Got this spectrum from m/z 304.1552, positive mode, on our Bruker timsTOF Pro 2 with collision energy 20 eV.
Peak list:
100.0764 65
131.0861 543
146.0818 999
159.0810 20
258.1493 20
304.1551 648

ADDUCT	[M+H]+
FORMULA	C17H21NO4
SMILES	COC1(C(=O)O)CCN(C(=O)C2CCc3ccccc3C2)C1
